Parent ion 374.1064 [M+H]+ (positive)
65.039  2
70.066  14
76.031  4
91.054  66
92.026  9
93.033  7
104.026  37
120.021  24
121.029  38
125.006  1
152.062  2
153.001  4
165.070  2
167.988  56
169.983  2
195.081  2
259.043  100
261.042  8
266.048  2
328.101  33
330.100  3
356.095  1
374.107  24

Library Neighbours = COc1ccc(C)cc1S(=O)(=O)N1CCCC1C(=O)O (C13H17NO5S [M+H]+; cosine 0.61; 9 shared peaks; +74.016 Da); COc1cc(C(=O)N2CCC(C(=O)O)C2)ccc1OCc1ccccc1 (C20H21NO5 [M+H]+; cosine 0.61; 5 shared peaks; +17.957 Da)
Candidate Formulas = C10H18F6N3O3P (+0.3 ppm), C11H21ClFN5O4S (+1.2 ppm), C19H19NO5S (+2.0 ppm), C14H20ClN5O3S (+4.2 ppm); 116 CHNOPSFCl formulas within 10 ppm
Formula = C19H19NO5S
Precursor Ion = C19H20NO5S+
Fragments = 328.101 C18H18NO3S+; 259.043 C14H11O3S+; 167.988 C7H4O3S+; 153.001 C7H5O2S+; 104.026 C7H4O+; 91.054 C7H7+; 76.031 C6H4+; 70.066 C4H8N+
Neutral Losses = CH2O2 (formic acid (or H2O + CO)) to 328.101
Smiles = O=C(O)C1CCCN1C(=O)c1ccc(S(=O)(=O)Cc2ccccc2)cc1
Name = (2R)-1-(4-phenylmethanesulfonylbenzoyl)pyrrolidine-2-carboxylic acid
Instrument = Bruker timsTOF Pro 2
Collision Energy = stepped 20/40/60 eV
Ccs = 189.6
